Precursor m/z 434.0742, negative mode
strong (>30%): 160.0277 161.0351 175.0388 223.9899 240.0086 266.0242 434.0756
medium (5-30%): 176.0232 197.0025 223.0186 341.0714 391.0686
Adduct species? [M-H]-
Q: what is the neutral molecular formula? C18H15F2N5O4S
Give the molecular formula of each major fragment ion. 266.0242 C10H8N3O4S-; 240.0086 C8H6N3O4S-; 197.0025 C7H5N2O3S-
Compound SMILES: CC(NS(=O)(=O)c1ccc2[nH]c(=O)[nH]c(=O)c2c1)c1nc2ccccc2n1C(F)F
MS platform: Bruker timsTOF Pro 2
Collision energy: 40 eV
CCS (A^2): 184.0
